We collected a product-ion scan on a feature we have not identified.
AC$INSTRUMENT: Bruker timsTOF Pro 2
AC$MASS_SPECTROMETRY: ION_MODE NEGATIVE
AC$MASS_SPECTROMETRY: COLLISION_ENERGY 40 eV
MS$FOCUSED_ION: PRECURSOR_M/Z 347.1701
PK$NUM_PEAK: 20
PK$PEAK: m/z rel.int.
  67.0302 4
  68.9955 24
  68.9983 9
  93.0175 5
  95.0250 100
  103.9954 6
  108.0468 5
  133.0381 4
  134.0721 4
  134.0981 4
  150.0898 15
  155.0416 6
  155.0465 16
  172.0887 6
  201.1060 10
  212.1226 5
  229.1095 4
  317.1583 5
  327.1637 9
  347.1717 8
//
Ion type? [M-H]-
Elemental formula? C15H23F3N4O2
Can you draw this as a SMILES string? CC(C)n1cc(C2CN(CC(=O)NCC(F)(F)F)CC2CO)cn1
